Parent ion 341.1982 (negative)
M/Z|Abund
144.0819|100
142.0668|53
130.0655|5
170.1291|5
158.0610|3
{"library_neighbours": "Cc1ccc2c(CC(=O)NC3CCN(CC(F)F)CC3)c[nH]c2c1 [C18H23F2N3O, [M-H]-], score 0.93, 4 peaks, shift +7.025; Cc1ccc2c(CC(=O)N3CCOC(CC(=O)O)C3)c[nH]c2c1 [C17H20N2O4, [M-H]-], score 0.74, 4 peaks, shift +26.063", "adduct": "[M-H]-", "candidate_formulas": "C19H26N4O2 (-0.3 ppm), C9H24F2N10O2 (+0.9 ppm), C14H29F3N4S (-3.0 ppm), C12H23FN10O (+4.2 ppm), C19H31FO2S (+7.6 ppm); 31 CHNOPSFCl formulas within 10 ppm", "formula": "C19H26N4O2", "fragments": "144.0819 C10H10N-, 142.0668 C10H8N-, 130.0655 C9H8N-", "smiles": "CNC(=O)CN1CCC(NC(=O)Cc2c[nH]c3cc(C)ccc23)CC1", "instrument": "Bruker timsTOF Pro 2", "collision_energy": "60 eV", "ccs": "178.2"}
